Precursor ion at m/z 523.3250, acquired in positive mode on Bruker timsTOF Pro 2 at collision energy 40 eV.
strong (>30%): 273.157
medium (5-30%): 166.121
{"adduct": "[2M+Na]+", "neutral_mass": "250.1681", "formula": "C14H22N2O2", "precursor_ion": "C28H44N4NaO4+", "smiles": "COCC1CCCCN(C(=O)c2[nH]ccc2C)C1", "name": "3-(methoxymethyl)-1-(3-methyl-1H-pyrrole-2-carbonyl)azepane"}
